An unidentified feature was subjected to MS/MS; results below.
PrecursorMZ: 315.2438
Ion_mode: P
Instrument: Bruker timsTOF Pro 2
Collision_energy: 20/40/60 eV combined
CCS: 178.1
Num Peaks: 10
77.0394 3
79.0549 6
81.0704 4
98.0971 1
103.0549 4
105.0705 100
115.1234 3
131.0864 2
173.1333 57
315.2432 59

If [M+H]+ is correct, the neutral compound is 315.2438 - 1.0073 = 314.2365 Da.
We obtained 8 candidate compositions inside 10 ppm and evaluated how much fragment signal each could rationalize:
C17H31FN2O2 -1.4 ppm, 8%
C20H30N2O +2.3 ppm, 100%
C13H27FN8 +7.2 ppm, 65%
Top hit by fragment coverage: C20H30N2O [+2.3 ppm, RDBE 7]
Fragment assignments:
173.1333 C13H17+, loss of C7H14N2O
105.0705 C8H9+, loss of C12H22N2O
103.0549 C8H7+, loss of C12H24N2O
81.0704 C6H9+, loss of C14H22N2O
79.0549 C6H7+, loss of C14H24N2O
77.0394 C6H5+, loss of C14H26N2O; phenyl
Structure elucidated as Cc1cccc(C2(C(=O)N3CCC(C)(CN)C3)CCCCC2)c1; its formula is C20H30N2O.
Configuration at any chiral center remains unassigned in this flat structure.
